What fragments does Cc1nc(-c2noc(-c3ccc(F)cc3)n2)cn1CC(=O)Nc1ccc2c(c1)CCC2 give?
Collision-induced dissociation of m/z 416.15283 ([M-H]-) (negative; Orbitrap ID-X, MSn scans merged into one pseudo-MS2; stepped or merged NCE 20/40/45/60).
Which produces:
[
416.15311; 0.65
257.08395; 0.10
243.06870; 0.66
242.06096; 1.00
241.05302; 0.06
230.07308; 0.39
217.06503; 0.14
216.05768; 0.62
214.04206; 0.07
189.04684; 0.16
188.03901; 0.27
122.03598; 0.33
121.02814; 0.08
106.04113; 0.13
95.02511; 0.05
67.00629; 0.07
65.99847; 0.03
41.99831; 0.39
41.00311; 0.02
]
